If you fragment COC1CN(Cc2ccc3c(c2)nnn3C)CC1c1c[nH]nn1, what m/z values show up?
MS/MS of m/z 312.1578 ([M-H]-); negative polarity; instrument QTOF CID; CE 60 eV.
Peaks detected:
strong (>30%): 107.0494 108.0566 [C5H6N3-] 109.0285 115.0297 [C7H3N2-] 117.0444 [C7H5N2-]
medium (5-30%): 78.0344 [C5H4N-] 90.0338 94.0410 [C4H4N3-] 104.0375 [C6H4N2-] 129.0456 [C8H5N2-] 130.0527 [C8H6N2-] 133.0502 [C6H5N4-] 135.0677 [C6H7N4-] 143.0610 167.0632
weak (<5%): 94.0449
